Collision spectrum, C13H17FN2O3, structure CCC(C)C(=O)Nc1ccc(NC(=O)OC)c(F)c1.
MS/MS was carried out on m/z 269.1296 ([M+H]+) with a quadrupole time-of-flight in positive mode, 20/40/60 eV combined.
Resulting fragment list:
strong (>30%): 125.052 [C6H6FN2+] 153.047 [C7H6FN2O+] 269.130 [C13H18FN2O3+]
medium (5-30%): 185.073 [C8H10FN2O2+] 237.104 [C12H14FN2O2+]
weak (<5%): 98.041 110.041 [C6H5FN+] 111.048 [C6H6FN+] 209.109 [C11H14FN2O+]
